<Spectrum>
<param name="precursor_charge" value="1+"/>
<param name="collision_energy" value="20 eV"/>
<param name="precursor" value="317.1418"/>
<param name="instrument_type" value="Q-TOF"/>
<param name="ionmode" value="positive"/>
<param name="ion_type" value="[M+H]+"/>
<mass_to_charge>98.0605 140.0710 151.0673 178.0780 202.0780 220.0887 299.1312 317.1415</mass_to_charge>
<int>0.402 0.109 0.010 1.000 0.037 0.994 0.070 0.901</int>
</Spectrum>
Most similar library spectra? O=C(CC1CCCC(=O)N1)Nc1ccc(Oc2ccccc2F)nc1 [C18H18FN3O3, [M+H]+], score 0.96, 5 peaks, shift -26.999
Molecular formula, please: C16H17FN4O2
Proposed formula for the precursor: C16H18FN4O2+
Annotated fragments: 299.1312 C16H16FN4O+, 220.0887 C11H11FN3O+, 202.0780 C11H9FN3+, 178.0780 C9H9FN3+, 140.0710 C7H10NO2+, 98.0605 C5H8NO+
Which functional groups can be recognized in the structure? amide; lactam; benzene ring; pyrazole; aryl fluoride
Candidate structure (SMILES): c1cccc(-n2cc(NC(=O)CC3CCCC(=O)N3)cn2)c1F
Chemical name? N-[1-(2-fluorophenyl)-1H-pyrazol-4-yl]-2-(6-oxopiperidin-2-yl)acetamide
